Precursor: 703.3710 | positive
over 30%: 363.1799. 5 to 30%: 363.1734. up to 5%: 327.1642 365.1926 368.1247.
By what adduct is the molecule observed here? [2M+Na]+. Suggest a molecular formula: C19H24N4O2. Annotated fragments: 363.1799 C19H24N4NaO2+. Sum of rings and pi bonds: 10. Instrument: Bruker timsTOF Pro 2. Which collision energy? 20 eV. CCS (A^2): 262.9.
